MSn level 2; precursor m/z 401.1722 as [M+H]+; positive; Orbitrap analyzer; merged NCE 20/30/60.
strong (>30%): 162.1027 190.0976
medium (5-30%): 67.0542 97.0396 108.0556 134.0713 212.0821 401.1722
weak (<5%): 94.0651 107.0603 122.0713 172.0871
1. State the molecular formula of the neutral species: C22H20N6O2
2. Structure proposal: c1cncc(Oc2ccc(-c3noc(C4CCCN(c5cnccn5)C4)n3)cc2)c1
